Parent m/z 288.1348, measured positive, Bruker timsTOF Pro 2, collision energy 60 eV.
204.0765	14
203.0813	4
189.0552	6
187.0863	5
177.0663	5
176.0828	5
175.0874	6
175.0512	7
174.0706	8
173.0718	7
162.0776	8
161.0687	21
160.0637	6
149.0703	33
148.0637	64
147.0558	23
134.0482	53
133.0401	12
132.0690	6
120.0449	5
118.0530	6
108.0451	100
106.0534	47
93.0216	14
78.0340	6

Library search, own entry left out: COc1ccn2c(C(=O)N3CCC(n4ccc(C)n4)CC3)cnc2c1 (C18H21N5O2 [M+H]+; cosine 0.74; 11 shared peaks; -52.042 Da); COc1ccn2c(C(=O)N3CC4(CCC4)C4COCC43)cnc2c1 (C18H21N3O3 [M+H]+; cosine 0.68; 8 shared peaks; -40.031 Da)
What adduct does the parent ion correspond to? [M+H]+
From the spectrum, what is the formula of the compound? C15H17N3O3
Connectivity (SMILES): COc1ccn2c(C(=O)N3CCOCC34CC4)cnc2c1
